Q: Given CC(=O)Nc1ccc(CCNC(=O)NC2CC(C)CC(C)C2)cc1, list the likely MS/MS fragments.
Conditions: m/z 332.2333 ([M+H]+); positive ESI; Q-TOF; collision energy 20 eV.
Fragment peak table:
128.144   100 C8H18N+
205.098   95 C11H13N2O2+
332.234   55 C19H30N3O2+
222.124   35 C11H16N3O2+
179.119   21 C10H15N2O+
162.092   20 C10H12NO+
111.117   17 C8H15+
